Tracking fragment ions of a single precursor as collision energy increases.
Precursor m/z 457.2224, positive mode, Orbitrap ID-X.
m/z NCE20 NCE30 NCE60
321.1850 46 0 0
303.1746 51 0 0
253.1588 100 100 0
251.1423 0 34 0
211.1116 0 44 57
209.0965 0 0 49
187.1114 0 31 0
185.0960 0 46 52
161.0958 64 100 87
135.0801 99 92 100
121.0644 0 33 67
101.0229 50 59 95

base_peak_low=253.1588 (C18H21O+); base_peak_high=135.0801 (C9H11O+)
Name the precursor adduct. [M+H-H2O]+
Main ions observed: 321.1850 C22H25O2+; 303.1746 C22H23O+; 253.1588 C18H21O+; 251.1423 C18H19O+; 211.1116 C15H15O+; 209.0965 C15H13O+; 187.1114 C13H15O+; 185.0960 C13H13O+
Formula: C26H34O8
Putative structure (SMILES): C1C(C)C2=CC(=O)C=CC2(C)C2C(O)CC3(C)C(CCC3(O)C(=O)COC(=O)CCC(=O)O)C12
Which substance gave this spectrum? Methylprednisolone hemisuccinate
